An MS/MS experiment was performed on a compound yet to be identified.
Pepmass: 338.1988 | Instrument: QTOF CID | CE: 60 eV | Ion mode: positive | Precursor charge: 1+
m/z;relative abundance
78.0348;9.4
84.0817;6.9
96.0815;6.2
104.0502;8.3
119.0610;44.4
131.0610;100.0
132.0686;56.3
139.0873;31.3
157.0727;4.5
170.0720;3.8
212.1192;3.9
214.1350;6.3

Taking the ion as [M+H]+, the neutral mass is 338.1988 - 1.0073 = 337.1915 Da.
21 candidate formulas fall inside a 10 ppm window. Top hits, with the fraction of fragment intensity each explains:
C16H24FN5O2 +0.4 ppm, 97%
C17H28N3O2P -1.2 ppm, 96%
C19H23N5O +3.7 ppm, 98%
Fragment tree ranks C19H23N5O first (+3.7 ppm, RDBE 11).
Taking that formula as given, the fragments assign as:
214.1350 C13H16N3+, loss of C6H8N2O
212.1192 C13H14N3+, loss of C6H10N2O
170.0720 C10H8N3+, loss of C9H16N2O
139.0873 C7H11N2O+, loss of C12H13N3
132.0686 C8H8N2+, loss of C11H16N3O
131.0610 C8H7N2+, loss of C11H17N3O
119.0610 C7H7N2+, loss of C12H17N3O
96.0815 C6H10N+, loss of C13H14N4O
84.0817 C5H10N+, loss of C14H14N4O; tetrahydropyridinium (piperidine type)
Possible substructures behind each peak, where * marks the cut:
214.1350 *C1CCCCN1Cc1cccc2nccn12
212.1192 *C1CCCCN1Cc1cccc2nccn12
170.0720 *CCN(*)Cc1cccc2nccn12
139.0873 *C(*)c1nnc(C2CCC2)o1
It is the C19H23N5O compound drawn as c1cc(CN2CCCCC2c2nnc(C3CCC3)o2)n2ccnc2c1.
